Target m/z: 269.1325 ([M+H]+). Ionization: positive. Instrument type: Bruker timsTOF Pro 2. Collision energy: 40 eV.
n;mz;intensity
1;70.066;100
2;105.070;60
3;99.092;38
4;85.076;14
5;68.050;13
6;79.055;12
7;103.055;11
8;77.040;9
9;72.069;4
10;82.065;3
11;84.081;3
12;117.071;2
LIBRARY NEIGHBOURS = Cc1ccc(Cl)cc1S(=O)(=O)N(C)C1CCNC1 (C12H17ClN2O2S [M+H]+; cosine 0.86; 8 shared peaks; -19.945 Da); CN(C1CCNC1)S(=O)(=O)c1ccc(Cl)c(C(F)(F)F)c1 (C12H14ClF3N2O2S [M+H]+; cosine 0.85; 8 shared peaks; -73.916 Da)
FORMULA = C13H20N2O2S
PRECURSOR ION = C13H21N2O2S+
FRAGMENTS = 105.070 C8H9+; 99.092 C5H11N2+; 85.076 C4H9N2+; 70.066 C4H8N+; 68.050 C4H6N+
DIAGNOSTIC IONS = 77.040 = phenyl; 70.066 = pyrrolinium (proline/pyrrolidine immonium)
GROUPS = secondary amine, sulfonamide, benzene ring, pyrrolidine
NAME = 2-ethyl-N-methyl-N-(pyrrolidin-3-yl)benzene-1-sulfonamide
SMILES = CCc1ccccc1S(=O)(=O)N(C)C1CCNC1
